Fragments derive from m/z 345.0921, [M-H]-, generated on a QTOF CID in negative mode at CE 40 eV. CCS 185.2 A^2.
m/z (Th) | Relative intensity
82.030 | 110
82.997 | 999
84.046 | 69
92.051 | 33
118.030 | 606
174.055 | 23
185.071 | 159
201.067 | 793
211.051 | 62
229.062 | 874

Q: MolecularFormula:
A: C17H18N2O4S
Q: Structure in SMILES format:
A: COC(=O)CCCNC(=O)c1cccc(NC(=O)c2cccs2)c1
